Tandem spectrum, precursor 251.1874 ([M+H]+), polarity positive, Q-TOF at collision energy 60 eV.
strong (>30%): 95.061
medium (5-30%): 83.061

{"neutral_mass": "250.1794", "formula": "C13H22N4O", "precursor_ion": "C13H23N4O+", "fragments": "95.061 C5H7N2+, 83.061 C4H7N2+", "smiles": "CN(Cc1nccn1C)C(=O)NC1CCCCC1"}
